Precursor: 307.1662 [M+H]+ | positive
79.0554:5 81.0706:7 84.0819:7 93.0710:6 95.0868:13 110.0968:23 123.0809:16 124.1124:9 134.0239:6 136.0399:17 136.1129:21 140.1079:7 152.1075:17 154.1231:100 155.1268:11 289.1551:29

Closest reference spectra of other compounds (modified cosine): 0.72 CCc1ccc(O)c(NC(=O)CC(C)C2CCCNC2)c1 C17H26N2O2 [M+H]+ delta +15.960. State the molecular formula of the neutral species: C16H22N2O4. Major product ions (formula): 289.1551 C16H21N2O3+, 154.1231 C9H16NO+, 152.1075 C9H14NO+, 136.1129 C9H14N+, 110.0968 C7H12N+. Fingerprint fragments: 84.0819 = tetrahydropyridinium (piperidine type). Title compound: 2-hydroxy-5-[3-(1-methylpiperidin-2-yl)propanamido]benzoic acid. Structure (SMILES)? CN1CCCCC1CCC(=O)Nc1ccc(O)c(C(=O)O)c1. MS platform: Bruker timsTOF Pro 2. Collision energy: 40 eV. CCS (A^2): 178.2.
